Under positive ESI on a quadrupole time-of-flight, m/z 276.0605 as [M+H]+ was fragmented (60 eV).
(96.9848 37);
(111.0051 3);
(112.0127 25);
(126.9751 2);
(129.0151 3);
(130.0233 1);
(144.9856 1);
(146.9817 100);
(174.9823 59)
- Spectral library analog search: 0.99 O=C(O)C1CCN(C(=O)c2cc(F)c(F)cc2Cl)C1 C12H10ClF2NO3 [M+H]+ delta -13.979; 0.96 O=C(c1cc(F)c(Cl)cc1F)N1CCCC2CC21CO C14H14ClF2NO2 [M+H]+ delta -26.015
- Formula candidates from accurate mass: C7H9F4N3O4 (+1.1 ppm), C12H12ClF2NO2 (+2.8 ppm), C11H15FNO2PS (-4.7 ppm), C6H15FN3O4PS (+9.9 ppm); 39 CHNOPSFCl formulas within 10 ppm
- Predicted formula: C12H12ClF2NO2
- Ion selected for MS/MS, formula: C12H13ClF2NO2+
- Which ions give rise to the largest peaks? 174.9823 C9H2ClNO+; 146.9817 C6H2ClF2+; 112.0127 C6H2F2+
- Putative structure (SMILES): O=C(NCC1CCCO1)c1cc(F)c(F)cc1Cl
- Give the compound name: 2-chloro-4,5-difluoro-N-[(oxolan-2-yl)methyl]benzamide
